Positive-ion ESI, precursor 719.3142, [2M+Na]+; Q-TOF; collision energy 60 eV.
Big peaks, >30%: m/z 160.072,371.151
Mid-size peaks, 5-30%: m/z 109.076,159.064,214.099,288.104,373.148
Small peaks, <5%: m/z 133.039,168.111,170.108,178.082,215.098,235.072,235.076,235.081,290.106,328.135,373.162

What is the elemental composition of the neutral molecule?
C17H24N4O2S
What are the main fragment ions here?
371.151 C17H24N4NaO2S+, 159.064 C6H8N4Na+
Putative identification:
5-[1-(5-tert-butyl-2-methylbenzenesulfonyl)ethyl]-1-cyclopropyl-1H-1,2,3,4-tetrazole
Structure, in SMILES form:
C(C)(C)(C)c1ccc(C)c(S(=O)(=O)C(C)c2nnnn2C2CC2)c1
